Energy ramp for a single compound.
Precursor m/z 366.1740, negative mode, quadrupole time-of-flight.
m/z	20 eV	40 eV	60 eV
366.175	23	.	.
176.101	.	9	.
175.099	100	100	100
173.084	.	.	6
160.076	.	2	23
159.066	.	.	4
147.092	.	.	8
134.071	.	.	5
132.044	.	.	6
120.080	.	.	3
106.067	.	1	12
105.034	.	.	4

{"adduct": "[M-H]-", "fragments": "175.099 C9H11N4-, 160.076 C10H10NO-", "formula": "C20H22FN5O", "smiles": "CC(C)c1nnc2ccc(NC(=O)NC3CC(c4cccc(F)c4)C3)cn12"}
